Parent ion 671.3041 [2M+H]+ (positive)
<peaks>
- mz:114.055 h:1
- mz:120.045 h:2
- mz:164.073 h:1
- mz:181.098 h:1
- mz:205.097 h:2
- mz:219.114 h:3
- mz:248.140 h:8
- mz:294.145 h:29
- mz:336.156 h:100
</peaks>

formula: C16H21N3O5
smiles: C1C(CN(CC(=O)O)C(C)=O)OCCN1C(=O)c1cncc(C)c1
instrument: Bruker timsTOF Pro 2
collision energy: stepped 20/40/60 eV
ccs: 236.2
